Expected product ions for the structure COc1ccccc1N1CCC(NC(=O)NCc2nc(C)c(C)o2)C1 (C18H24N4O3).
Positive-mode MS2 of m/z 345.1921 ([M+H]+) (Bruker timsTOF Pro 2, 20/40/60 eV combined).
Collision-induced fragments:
110.061 ... 100% <C6H8NO+> | 120.045 ... 6% <C7H6NO+> | 127.087 ... 14% <C6H11N2O+> | 133.053 ... 23% | 136.076 ... 5% <C8H10NO+> | 153.066 ... 10% <C7H9N2O2+> | 160.076 ... 12% <C10H10NO+> | 161.084 ... 12% <C8H9N4+> | 176.108 ... 46% <C11H14NO+> | 193.134 ... 67% <C11H17N2O+> | 219.113 ... 50% <C12H15N2O2+> | 345.193 ... 47% <C18H25N4O3+>
Collision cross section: 185.8
